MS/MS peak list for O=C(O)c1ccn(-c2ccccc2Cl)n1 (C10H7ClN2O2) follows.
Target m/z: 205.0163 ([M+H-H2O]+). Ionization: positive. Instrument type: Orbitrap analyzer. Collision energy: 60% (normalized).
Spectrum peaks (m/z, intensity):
m/z 75.0225: 33
m/z 90.0461: 8
m/z 114.0334: 50
m/z 115.0412: 83
m/z 122.9993: 14
m/z 129.0100: 12
m/z 139.0050: 10
m/z 142.0522: 100
